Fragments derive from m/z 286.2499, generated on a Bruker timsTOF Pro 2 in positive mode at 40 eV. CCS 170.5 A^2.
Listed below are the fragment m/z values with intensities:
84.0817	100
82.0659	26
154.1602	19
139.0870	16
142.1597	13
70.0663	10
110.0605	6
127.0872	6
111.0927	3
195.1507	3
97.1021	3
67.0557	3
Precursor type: [M+H]+. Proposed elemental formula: C15H31N3O2. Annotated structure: CCNC(=O)N1CCC(NCC(C)(O)C(C)CC)CC1.
